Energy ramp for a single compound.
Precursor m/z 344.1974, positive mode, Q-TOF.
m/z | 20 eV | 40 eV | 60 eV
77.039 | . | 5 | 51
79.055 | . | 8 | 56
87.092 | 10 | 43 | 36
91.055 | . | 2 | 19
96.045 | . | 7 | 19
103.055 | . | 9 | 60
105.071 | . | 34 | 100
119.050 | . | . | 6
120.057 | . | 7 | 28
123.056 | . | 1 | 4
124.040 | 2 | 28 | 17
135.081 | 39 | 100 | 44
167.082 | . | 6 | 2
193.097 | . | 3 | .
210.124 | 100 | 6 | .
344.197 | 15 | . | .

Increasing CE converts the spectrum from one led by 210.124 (C10H16N3O2+) to one led by 105.071 (C8H9+).
Adduct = [M+H]+
Fragments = 210.124 C10H16N3O2+, 135.081 C9H11O+, 124.040 C6H6NO2+, 105.071 C8H9+, 103.055 C8H7+, 96.045 C5H6NO+, 91.055 C7H7+, 87.092 C4H11N2+
Formula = C19H25N3O3
Smiles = COc1cccc(C(C)N2CCN(C(=O)Cc3cc(C)on3)CC2)c1
